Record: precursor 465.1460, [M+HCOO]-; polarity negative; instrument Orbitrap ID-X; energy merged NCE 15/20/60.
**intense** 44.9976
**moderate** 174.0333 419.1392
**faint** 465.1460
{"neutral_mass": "420.1467", "candidate_formulas": "C14H23Cl2FN10 (+2.3 ppm), C19H24N4O5S (+2.5 ppm), C17H27ClFN4O3P (-3.7 ppm), C17H26FN2O7P (+3.9 ppm); 93 CHNOPSFCl formulas within 5 ppm", "formula": "C19H24N4O5S", "fragments": "419.1392 C19H23N4O5S-, 44.9976 CHO2-", "neutral_losses": "CH2O2 (formic acid from the adduct) to 419.1392", "smiles": "CCn1cnc(S(=O)(=O)N2CCC(C(=O)NCc3ccc4c(c3)OCO4)CC2)c1", "name": "N-[(2H-1,3-BENZODIOXOL-5-YL)METHYL]-1-[(1-ETHYL-1H-IMIDAZOL-4-YL)SULFONYL]PIPERIDINE-4-CARBOXAMIDE"}
